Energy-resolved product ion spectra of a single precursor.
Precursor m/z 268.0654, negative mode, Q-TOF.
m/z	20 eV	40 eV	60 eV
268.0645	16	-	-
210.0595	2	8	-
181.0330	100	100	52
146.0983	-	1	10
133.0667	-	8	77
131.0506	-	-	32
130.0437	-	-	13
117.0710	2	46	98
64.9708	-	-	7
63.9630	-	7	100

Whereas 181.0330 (C9H9O2S-) is the most intense fragment under gentle conditions, 63.9630 (O2S-) prevails under harsh ones.
Anyone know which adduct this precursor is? [M-H]-
MS2 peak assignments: 181.0330 C9H9O2S-; 117.0710 C9H9-; 63.9630 O2S-
MolecularFormula: C12H15NO4S
Deduced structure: CN(CC(=O)O)S(=O)(=O)c1ccc2c(c1)CCC2
